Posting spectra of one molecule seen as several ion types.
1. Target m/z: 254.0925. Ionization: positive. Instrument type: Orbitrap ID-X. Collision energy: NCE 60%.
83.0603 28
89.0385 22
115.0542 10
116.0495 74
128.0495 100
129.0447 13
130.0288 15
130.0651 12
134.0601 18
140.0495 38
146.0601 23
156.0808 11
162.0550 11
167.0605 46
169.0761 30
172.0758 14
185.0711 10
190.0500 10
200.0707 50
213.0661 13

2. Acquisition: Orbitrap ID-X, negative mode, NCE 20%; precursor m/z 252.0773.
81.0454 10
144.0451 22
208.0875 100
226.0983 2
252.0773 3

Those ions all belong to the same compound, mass 253.0852 from 254.0925 as [M+H]+; 253.0846 from 252.0773 as [M-H]-.
FORMULA	C14H11N3O2
FRAGMENTS	from the [M-H]- precursor, 208.0875 C13H10N3-; 144.0451 C9H6NO-; 81.0454 C4H5N2-
SMILES	Cc1nccn1-c1cc(C(=O)O)c2ccccc2n1
